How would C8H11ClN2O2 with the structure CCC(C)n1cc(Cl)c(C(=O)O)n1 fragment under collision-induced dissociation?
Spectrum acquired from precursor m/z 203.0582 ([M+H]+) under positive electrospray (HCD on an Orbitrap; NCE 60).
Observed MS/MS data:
128.9847=100, 72.9836=76, 146.9953=69,
57.0696=18, 41.0384=13, 73.9788=10,
66.0097=8
